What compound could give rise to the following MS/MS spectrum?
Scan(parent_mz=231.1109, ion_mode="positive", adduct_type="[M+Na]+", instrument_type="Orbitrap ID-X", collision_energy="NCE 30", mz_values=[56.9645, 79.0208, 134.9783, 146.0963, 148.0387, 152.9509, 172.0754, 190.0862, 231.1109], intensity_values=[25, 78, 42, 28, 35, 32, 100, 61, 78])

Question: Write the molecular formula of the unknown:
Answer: C11H16N2O2
Question: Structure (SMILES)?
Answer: Cc1cc(C(=O)O)nn1C1CCCCC1
